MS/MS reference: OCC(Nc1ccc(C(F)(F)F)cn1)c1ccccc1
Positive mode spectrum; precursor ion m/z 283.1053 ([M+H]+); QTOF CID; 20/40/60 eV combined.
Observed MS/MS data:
Peak m/z   Intensity  Annotation
77.0392    28
79.0550    9
91.0548    8
93.0704    3          C7H9+
102.0470   3          C8H6+
103.0550   100
121.0657   76         C8H9O+
126.0159   7
143.0424   4
146.0222   18         C6H3F3N+
163.0487   83         C6H6F3N2+
164.0466   5
265.0954   3          C14H12F3N2+
283.1055   9          C14H14F3N2O+
